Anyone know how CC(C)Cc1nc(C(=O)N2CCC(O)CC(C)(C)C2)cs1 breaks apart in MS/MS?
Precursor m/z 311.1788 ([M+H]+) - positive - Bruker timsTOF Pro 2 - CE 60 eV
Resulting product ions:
INTENSE	168.048 [C8H10NOS+]
MODERATE	65.038 [C5H5+] 79.054 [C6H7+] 82.065 [C5H8N+] 83.990 [C3H2NS+] 84.055 [C5H8O+] 84.974 96.056 [C6H8O+] 98.006 [C4H4NS+] 99.027 140.053 [C7H10NS+] 150.038 [C8H8NS+] 170.044
FAINT	77.039 106.065 [C7H8N+] 107.073 [C7H9N+] 108.081 [C7H10N+] 125.029 [C6H7NS+] 126.001 [C5H4NOS+] 135.014 [C7H5NS+]
CCS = 175.2
